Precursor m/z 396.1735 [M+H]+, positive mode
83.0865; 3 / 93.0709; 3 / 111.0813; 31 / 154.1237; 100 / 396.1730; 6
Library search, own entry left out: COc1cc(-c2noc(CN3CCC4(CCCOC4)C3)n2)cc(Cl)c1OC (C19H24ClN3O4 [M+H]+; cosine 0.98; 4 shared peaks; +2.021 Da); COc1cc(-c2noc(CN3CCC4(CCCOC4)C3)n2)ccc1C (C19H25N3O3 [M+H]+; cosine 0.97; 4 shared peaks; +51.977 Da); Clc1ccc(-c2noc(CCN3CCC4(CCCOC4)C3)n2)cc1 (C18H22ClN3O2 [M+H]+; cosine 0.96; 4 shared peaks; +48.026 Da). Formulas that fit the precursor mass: C19H23F2N3O4 (+1.4 ppm), C25H21N3O2 (+7.2 ppm), C11H25N9O5S (-9.4 ppm); 98 CHNOPSFCl formulas within 10 ppm. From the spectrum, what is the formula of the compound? C19H23F2N3O4. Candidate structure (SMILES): COc1cc(-c2noc(CN3CCC4(CCCOC4)C3)n2)ccc1OC(F)F. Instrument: Bruker timsTOF Pro 2. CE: stepped 20/40/60 eV. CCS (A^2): 202.2.
